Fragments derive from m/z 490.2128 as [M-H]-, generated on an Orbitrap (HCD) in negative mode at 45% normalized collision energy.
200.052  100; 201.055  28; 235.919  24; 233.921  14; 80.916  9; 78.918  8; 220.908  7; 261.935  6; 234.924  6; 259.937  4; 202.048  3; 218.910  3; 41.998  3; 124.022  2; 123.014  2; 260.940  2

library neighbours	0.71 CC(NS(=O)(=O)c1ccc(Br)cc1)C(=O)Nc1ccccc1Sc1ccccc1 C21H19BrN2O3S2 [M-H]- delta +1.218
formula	C23H33N5O5S
